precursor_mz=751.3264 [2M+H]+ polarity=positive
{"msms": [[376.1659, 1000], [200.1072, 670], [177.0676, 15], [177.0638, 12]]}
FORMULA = C22H21N3O3
PRECURSOR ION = C44H43N6O6+
SMILES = CC(C)(C)c1ccc2cc(C(=O)OCc3cc(=O)n4ccccc4n3)[nH]c2c1
INSTRUMENT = Bruker timsTOF Pro 2
COLLISION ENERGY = stepped 20/40/60 eV
CCS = 264.2
